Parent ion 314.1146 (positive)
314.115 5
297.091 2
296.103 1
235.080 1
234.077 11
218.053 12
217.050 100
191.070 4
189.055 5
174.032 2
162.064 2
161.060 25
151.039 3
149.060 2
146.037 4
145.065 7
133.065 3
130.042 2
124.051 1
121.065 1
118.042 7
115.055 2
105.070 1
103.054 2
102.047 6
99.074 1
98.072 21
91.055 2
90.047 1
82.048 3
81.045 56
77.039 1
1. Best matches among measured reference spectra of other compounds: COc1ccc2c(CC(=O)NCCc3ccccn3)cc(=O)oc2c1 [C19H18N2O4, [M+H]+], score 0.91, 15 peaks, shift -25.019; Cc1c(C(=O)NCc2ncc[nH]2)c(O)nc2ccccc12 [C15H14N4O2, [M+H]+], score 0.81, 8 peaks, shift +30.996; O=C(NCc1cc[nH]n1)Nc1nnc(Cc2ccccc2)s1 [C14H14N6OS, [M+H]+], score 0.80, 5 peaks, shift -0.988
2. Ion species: [M+H]+
3. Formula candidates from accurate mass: C10H21Cl2N5O2 (+0.3 ppm), C17H11N7 (-0.9 ppm), C12H22F2NO2PS (-1.2 ppm), C16H15N3O4 (+3.4 ppm), C9H17F6N3S (+8.3 ppm); 46 CHNOPSFCl formulas within 10 ppm
4. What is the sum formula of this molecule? C16H15N3O4
5. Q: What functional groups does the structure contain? amide; methoxy; benzene ring; pyrazole
6. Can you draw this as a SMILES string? C(=O)(Cc1cc(=O)oc2cc(OC)ccc12)NCc1cc[nH]n1
7. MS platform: Bruker timsTOF Pro 2
8. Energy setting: 20/40/60 eV combined
9. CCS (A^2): 171.8
